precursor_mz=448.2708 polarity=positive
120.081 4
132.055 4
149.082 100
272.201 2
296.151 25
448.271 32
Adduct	[M+H]+
Candidate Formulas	C26H33N5O2 (+0.2 ppm), C22H38FNO7 (+0.7 ppm), C15H36ClF2N9O2 (-3.0 ppm), C22H41NO6S (-4.3 ppm), C20H35F2N5O4 (-4.9 ppm); 38 CHNOPSFCl formulas within 5 ppm
Formula	C26H33N5O2
Groups	amide; benzene ring; pyridine
Smiles	CC(C)C1CCC(C(=O)NC(Cc2ccccc2)C(=O)NCc2nnc3ccccn23)CC1
Instrument	Orbitrap ID-X
Collision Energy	NCE 20%
